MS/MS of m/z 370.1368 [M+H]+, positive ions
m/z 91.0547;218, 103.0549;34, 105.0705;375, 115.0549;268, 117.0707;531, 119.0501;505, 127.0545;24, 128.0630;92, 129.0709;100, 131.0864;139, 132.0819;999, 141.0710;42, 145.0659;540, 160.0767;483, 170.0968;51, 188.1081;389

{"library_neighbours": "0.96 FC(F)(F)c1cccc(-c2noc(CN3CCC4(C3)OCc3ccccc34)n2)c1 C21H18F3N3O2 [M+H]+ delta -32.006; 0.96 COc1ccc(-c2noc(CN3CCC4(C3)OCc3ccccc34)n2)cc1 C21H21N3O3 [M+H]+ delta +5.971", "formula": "C20H17F2N3O2", "fragments": "170.0968 C12H12N+, 91.0547 C7H7+", "diagnostic_ions": "91.0547 = benzyl/tropylium", "groups": "tertiary amine, benzene ring, pyrrolidine, aryl fluoride", "smiles": "Fc1ccc(-c2noc(CN3CCC4(C3)OCc3ccccc34)n2)cc1F", "instrument": "Bruker timsTOF Pro 2", "collision_energy": "60 eV", "ccs": "191.1"}
